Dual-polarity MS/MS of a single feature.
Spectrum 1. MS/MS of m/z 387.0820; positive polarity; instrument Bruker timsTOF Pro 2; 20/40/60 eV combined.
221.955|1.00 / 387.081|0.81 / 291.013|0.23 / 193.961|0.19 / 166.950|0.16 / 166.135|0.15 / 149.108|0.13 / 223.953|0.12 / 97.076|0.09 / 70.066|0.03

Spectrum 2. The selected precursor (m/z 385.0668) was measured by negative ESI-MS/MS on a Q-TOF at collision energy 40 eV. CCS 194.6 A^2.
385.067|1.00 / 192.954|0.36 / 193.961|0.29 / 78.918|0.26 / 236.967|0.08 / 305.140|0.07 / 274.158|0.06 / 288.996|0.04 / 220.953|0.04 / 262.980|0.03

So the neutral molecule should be 386.0747 from 387.0820 as [M+H]+; 386.0741 from 385.0668 as [M-H]-.
formula: C18H19BrN4O
fragments: from the [M-H]- precursor, 305.140 C18H17N4O-, 236.967 C9H6BrN2O-, 193.961 C8H5BrN-, 192.954 C8H4BrN-, 78.918 Br-
smiles: Cc1nn(C)cc1C1CCCN1C(=O)c1cc2c(Br)cccc2[nH]1
